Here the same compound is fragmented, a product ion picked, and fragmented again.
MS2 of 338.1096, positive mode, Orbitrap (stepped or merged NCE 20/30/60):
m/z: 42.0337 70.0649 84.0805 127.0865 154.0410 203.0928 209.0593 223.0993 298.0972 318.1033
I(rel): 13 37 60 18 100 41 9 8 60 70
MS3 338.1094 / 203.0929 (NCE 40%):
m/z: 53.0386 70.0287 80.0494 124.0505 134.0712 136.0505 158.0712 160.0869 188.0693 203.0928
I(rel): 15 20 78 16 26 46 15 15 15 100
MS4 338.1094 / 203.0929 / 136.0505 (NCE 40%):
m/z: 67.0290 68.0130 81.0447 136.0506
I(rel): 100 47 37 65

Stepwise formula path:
C11H18F2N5O3S+, minus CH7F2NO2S gives C10H11N4O+, minus C4H5N gives C6H6N3O+
Adduct	[M+H]+
Formula	C11H17F2N5O3S
Smiles	CNS(=O)(=O)C1CCN(C(=O)Nc2cnn(C)c2C(F)F)C1
